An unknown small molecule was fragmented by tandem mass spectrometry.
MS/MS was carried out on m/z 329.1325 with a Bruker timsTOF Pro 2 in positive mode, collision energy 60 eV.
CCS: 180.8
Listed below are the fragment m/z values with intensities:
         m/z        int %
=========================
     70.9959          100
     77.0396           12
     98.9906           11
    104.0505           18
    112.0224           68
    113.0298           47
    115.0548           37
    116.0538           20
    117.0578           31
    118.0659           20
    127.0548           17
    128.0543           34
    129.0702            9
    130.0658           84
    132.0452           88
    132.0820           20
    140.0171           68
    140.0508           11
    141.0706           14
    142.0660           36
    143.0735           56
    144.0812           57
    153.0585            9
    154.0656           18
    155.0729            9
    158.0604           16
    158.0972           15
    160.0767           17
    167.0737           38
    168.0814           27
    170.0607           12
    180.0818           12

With [M+H]+ as the ion type, we get M = 329.1325 - 1.0073 = 328.1252.
60 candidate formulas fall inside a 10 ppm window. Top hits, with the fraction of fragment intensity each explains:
C15H21FN2O3S -1.4 ppm, 93%
C18H20N2O2S +2.1 ppm, 100%
C8H18F2N8O2S +3.3 ppm, 86%
C13H21ClN6S +4.7 ppm, 89%
C11H17FN8OS +6.8 ppm, 100%
Result: C18H20N2O2S (+2.1 ppm, RDBE 10). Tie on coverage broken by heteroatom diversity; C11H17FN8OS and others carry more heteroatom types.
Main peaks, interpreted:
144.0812 C10H10N+, loss of C8H11NO2S
140.0171 C6H6NOS+, loss of C12H15NO
132.0452 C8H6NO+, loss of C10H15NOS
130.0658 C9H8N+, loss of C9H13NO2S
112.0224 C5H6NS+, loss of C13H15NO2
Each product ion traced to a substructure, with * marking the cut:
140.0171 *C(=O)c1sc(C)nc1C
112.0224 *c1sc(C)nc1C
Thus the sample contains 1-(2,4-dimethyl-1,3-thiazole-5-carbonyl)-1,2-dihydrospiro[indole-3,4'-oxane] (C18H20N2O2S), drawn as Cc1nc(C)c(C(=O)N2CC3(CCOCC3)c3ccccc32)s1.
